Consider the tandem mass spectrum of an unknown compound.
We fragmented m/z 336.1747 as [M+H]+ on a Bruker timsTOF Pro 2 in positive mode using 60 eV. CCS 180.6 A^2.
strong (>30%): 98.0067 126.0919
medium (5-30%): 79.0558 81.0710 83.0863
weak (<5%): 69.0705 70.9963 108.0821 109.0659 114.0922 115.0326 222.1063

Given [M+H]+, one obtains M = 336.1747 - 1.0073 = 335.1674 Da.
Even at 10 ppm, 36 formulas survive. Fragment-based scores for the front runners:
C17H25N3O2S +2.0 ppm, 100%
C15H30NO3PS -2.9 ppm, 100%
C16H30ClNO2S -3.4 ppm, 100%
C14H23F2N3O4 +5.3 ppm, 99%
C10H22FN9OS +6.6 ppm, 100%
Coverage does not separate C17H25N3O2S from C15H30NO3PS; the formula is C17H25N3O2S (+2.0 ppm, RDBE 7).
Identify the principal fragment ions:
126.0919 C7H12NO+, loss of C10H14N2OS
98.0067 C4H4NS+, loss of C13H22N2O2
83.0863 C6H11+, loss of C11H15N3O2S
81.0710 C6H9+, loss of C11H17N3O2S
79.0558 C6H7+, loss of C11H19N3O2S
Observed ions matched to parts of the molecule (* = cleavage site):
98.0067 *Cc1cscn1
83.0863 *C1CCC(*)CC1
81.0710 *C1CCC(*)CC1
79.0558 *C1CCC(*)CC1
Pretty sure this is O=C(NCc1cscn1)C1CCC(NC(=O)C2CCCC2)CC1 - formula checks out as C17H25N3O2S.
